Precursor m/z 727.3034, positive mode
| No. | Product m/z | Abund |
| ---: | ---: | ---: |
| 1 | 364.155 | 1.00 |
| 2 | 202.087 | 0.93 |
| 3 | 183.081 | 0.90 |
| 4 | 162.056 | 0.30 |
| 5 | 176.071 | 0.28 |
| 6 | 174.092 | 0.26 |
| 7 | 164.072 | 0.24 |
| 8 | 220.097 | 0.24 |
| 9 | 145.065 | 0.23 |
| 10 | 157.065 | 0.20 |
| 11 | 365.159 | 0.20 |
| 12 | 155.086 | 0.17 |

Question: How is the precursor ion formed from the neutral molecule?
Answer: [2M+H]+
Question: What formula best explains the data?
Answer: C22H21NO4
Question: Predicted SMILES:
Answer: O=C1CCc2cc(OCC(O)COc3ccc4ccccc4c3)ccc2N1
Question: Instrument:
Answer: Bruker timsTOF Pro 2
Question: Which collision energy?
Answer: 60 eV
Question: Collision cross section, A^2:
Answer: 272.7
